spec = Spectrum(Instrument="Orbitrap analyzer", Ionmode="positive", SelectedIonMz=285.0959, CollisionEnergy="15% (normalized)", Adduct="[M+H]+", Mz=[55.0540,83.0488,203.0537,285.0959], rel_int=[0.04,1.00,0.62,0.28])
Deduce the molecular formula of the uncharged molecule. C12H11F3N4O. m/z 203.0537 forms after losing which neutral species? C5H6O. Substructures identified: amide, pyridine, pyrazole, trifluoromethyl. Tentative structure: CC1CC1C(=O)Nc1n[nH]c2nc(C(F)(F)F)ccc12.
